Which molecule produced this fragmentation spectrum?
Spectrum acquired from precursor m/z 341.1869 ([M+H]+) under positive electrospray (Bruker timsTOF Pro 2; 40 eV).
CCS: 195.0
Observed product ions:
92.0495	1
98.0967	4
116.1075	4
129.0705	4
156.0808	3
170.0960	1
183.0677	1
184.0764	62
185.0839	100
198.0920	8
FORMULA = C20H24N2O3
RDBE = 10
SMILES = c1ccc(Nc2ccc(OCC(=O)N3CC(C)OC(C)C3)cc2)cc1
